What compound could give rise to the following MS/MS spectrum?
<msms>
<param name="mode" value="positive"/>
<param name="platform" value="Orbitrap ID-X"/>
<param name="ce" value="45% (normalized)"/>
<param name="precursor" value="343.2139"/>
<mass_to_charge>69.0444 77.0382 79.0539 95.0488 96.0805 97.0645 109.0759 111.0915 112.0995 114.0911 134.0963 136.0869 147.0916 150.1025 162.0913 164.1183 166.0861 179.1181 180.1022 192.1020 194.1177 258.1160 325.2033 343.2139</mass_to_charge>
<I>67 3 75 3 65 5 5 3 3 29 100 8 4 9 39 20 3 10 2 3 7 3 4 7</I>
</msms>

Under [M+H]+, neutral M equals 343.2139 - 1.0073 = 342.2066 Da.
My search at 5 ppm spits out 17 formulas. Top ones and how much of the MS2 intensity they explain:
C16H27FN4O3 -0.3 ppm, 99%
C17H31N2O3P -1.8 ppm, 92%
C19H26N4O2 +3.1 ppm, 99%
Tie-break: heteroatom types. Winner C19H26N4O2 (+3.1 ppm, RDBE 9); runner-up C16H27FN4O3 needs more element kinds.
Diagnostic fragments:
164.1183 C9H14N3+, loss of C10H13NO2
162.0913 C10H12NO+, loss of C9H15N3O
134.0963 C9H12N+, loss of C10H15N3O2
114.0911 C6H12NO+, loss of C13H15N3O
96.0805 C6H10N+, loss of C13H17N3O2
79.0539 C6H7+, loss of C13H20N4O2
69.0444 C3H5N2+, loss of C16H22N2O2
Annotated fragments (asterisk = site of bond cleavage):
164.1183 *NC1CC(Cn2cccn2)CC1*
162.0913 *C(=O)CCc1cc(C)nc(C)c1
134.0963 *CCc1cc(C)nc(C)c1
114.0911 *CC1CC(O)C(N*)C1
Formula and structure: C19H26N4O2; Cc1cc(CCC(=O)NC2CC(Cn3cccn3)CC2O)cc(C)n1
